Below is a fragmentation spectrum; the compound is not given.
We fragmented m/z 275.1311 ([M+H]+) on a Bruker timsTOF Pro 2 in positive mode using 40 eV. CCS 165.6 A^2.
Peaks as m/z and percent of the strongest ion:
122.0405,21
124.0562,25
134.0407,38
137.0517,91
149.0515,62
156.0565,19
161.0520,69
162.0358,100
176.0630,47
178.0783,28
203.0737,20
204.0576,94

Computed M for [M+H]+: 275.1311 - 1.0073 = 274.1238
21 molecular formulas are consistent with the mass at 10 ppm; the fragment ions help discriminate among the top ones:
C6H17ClF2N8 +2.0 ppm, 54%
C14H15FN4O +3.0 ppm, 100%
C7H12F2N10 +8.7 ppm, 84%
C9H18N6O2S +9.6 ppm, 81%
Given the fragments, C14H15FN4O is the most plausible formula (+3.0 ppm; RDBE 9).
Assigned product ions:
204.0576 C10H7FN3O+, loss of C4H9N
203.0737 C10H8FN4+, loss of C4H8O
178.0783 C9H9FN3+, loss of C5H7NO
176.0630 C9H7FN3+, loss of C5H9NO
161.0520 C9H6FN2+, loss of C5H10N2O
Give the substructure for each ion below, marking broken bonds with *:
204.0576 *C(=O)c1cnn(-c2ccccc2F)c1N
178.0783 *c1cnn(-c2ccccc2F)c1N
176.0630 *c1cnn(-c2ccccc2F)c1N
161.0520 *c1cnn(-c2ccccc2F)c1*
Correct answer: Nc1c(C(=O)NCC2CC2)cnn1-c1ccccc1F with formula C14H15FN4O
